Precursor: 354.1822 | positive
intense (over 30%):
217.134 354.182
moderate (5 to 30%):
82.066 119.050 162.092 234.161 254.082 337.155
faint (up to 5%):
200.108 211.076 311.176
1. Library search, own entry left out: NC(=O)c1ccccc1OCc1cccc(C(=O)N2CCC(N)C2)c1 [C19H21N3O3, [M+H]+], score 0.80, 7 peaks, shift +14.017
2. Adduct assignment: [M+H]+
3. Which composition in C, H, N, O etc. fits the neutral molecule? C20H23N3O3
4. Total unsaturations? 11
5. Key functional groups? amide; primary amine; benzene ring; piperidine
6. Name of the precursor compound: 2-{[3-(4-aminopiperidine-1-carbonyl)phenyl]methoxy}benzamide
7. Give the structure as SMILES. C1CC(N)CCN1C(=O)c1cccc(COc2ccccc2C(N)=O)c1
8. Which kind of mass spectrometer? Bruker timsTOF Pro 2
9. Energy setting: 20 eV
10. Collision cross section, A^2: 178.4
